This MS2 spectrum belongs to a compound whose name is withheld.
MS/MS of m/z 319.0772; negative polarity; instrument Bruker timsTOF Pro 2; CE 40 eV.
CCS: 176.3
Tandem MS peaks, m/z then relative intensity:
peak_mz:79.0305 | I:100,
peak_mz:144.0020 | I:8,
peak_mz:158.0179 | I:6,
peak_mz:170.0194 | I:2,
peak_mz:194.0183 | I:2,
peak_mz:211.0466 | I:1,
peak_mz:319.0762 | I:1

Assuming [M-H]-, subtracting the adduct gives 319.0772 + 1.0073 = 320.0845 Da for the neutral.
Accurate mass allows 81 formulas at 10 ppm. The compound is C15H14ClFN4O (+1.4 ppm, 10 rings plus double bonds).
Sub-formulas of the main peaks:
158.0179 C7H6ClFN-, loss of C8H7N3O
144.0020 C6H4ClFN-, loss of C9H9N3O
79.0305 C4H3N2-, loss of C11H10ClFN2O
Substructure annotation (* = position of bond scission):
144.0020 *N(*)c1ccc(F)c(Cl)c1
79.0305 *c1ccnnc1
Note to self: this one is O=C(NC1CCN(c2ccc(F)c(Cl)c2)C1)c1ccnnc1, C15H14ClFN4O.
